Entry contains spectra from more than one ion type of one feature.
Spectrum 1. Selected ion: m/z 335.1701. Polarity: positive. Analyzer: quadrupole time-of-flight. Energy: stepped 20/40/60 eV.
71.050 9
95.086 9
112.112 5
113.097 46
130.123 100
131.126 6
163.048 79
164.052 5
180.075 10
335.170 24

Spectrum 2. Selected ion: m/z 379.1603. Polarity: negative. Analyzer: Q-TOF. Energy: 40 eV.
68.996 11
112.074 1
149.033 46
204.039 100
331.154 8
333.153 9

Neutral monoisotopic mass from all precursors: 334.1628 from 335.1701 as [M+H]+; 334.1621 from 379.1603 as [M+HCOO]-.
{"formula": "C14H21F3N4O2", "fragments": "from the [M+HCOO]- precursor, 333.153 C14H20F3N4O2-; 204.039 C7H5F3N3O-; 149.033 C5H4F3N2-; 68.996 CF3-", "smiles": "c1(CNC(=O)NC(CC)C2CCCO2)cn(C)nc1C(F)(F)F"}
